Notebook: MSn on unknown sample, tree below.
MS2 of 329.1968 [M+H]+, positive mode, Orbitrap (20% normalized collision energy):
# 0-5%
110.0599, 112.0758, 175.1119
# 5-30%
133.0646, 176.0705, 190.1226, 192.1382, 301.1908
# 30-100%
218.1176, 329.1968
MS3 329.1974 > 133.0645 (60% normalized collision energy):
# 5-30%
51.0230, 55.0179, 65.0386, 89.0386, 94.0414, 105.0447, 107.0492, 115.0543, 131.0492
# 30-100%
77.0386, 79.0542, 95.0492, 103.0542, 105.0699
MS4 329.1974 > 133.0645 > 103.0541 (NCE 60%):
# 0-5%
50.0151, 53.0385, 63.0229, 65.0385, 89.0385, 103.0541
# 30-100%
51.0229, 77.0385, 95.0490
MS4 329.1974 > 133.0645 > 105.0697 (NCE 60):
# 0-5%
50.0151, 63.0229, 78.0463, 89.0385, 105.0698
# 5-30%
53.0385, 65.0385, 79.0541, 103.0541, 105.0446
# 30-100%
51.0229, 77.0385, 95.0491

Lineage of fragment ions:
C18H25N4O2+ -(C9H16N4O)-> C9H9O+ -(CH2O)-> C8H7+
C18H25N4O2+ -(C9H16N4O)-> C9H9O+ -(CO)-> C8H9+
formula	C18H24N4O2
smiles	O=C(Cc1cn(CC)nn1)N1CCc2cc(OCCC)ccc2C1
